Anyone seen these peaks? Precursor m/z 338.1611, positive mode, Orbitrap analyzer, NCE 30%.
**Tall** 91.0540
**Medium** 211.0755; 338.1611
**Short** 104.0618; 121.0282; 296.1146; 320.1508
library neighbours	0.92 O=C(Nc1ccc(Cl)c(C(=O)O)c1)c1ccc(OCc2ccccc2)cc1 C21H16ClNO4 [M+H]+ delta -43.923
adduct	[M+H]+
formula	C18H19N5O2
diagnostic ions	91.0540 = benzyl/tropylium
smiles	CCCn1nnc(NC(=O)c2cccc(OCc3ccccc3)c2)n1
